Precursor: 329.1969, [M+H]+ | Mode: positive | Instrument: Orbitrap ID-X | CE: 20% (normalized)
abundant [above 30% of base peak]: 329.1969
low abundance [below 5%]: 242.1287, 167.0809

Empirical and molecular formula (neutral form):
C18H24N4O2
Major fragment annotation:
242.1287 C14H16N3O+
What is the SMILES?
O=C1C2CCCN2C(=O)N1CCN1CCN(c2ccccc2)CC1
